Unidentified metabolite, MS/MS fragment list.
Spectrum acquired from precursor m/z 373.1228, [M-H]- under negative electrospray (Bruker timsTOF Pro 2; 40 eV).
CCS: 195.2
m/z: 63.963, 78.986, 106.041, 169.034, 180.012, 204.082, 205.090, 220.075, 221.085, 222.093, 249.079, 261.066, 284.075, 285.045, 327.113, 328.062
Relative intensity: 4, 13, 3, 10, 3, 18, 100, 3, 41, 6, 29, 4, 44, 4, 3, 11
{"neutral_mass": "374.1300", "precursor_ion": "C19H21N2O4S-", "fragments": "328.062 C17H14NO4S-; 284.075 C16H14NO2S-; 249.079 C16H11NO2-; 204.082 C15H10N-; 78.986 CH3O2S-", "neutral_losses": "C2H7N (dimethylamine or ethylamine) to 328.062", "formula": "C19H22N2O4S", "rdbe": "10", "groups": "amide, benzene ring", "smiles": "Cc1ccc(C(=O)NC(C(=O)N(C)C)c2ccccc2)cc1S(C)(=O)=O"}
